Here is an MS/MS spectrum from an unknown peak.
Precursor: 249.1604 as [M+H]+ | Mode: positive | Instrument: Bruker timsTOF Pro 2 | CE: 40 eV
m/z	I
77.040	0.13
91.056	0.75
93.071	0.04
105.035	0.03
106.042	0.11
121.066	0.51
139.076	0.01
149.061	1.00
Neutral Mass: 248.1525
Precursor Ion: C14H21N2O2+
Fragments: 149.061 C9H9O2+, 121.066 C8H9O+, 106.042 C7H6O+, 105.035 C7H5O+, 93.071 C7H9+, 91.056 C7H7+, 77.040 C6H5+
Diagnostic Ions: 105.035 = benzoyl, 77.040 = phenyl
Formula: C14H20N2O2
Rdbe: 6
Groups: amide; methoxy; primary amine; benzene ring; piperidine
Smiles: COc1cc(C(=O)N2CCC(N)CC2)ccc1C
